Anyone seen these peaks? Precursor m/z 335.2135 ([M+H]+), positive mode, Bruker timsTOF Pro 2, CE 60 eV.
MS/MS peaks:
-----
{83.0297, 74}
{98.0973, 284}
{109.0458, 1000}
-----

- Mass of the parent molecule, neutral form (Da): 334.2057
- Proposed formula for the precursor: C19H28FN2O2+
- Can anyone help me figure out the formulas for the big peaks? 109.0458 C7H6F+; 98.0973 C6H12N+
- Which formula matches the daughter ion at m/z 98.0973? C6H12N+
- From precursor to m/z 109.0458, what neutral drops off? C12H22N2O2
- Any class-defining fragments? 109.0458 = fluorobenzyl
- What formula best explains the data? C19H27FN2O2
- RDBE: 7
- Groups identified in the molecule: amide; benzene ring; piperidine; aryl fluoride
- Which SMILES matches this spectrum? CC(=O)NCC1CCN(C(=O)C(C)CCc2ccccc2F)CC1
- Any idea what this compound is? N-({1-[4-(2-fluorophenyl)-2-methylbutanoyl]piperidin-4-yl}methyl)acetamide
